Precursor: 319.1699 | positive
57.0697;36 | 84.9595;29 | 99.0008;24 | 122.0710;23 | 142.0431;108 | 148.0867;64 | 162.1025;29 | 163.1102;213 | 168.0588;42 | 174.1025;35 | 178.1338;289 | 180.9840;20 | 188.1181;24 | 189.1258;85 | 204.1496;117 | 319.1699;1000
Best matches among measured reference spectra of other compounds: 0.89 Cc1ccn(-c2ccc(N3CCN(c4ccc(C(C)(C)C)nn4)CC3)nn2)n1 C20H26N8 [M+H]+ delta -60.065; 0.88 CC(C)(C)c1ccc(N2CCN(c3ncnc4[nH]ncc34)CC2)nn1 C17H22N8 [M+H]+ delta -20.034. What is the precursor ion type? [M+H]+. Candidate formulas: C15H22N6S (-0.1 ppm), C17H25F3S (-0.9 ppm), C19H23FO3 (-1.6 ppm); 16 CHNOPSFCl formulas within 5 ppm. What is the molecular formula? C15H22N6S. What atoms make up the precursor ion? C15H23N6S+. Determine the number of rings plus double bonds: 8. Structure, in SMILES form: Cc1nnc(N2CCN(c3ccc(C(C)(C)C)nn3)CC2)s1. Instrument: Orbitrap ID-X, MSn scans merged into one pseudo-MS2. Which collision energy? NCE 15/20/40/45/60 merged.
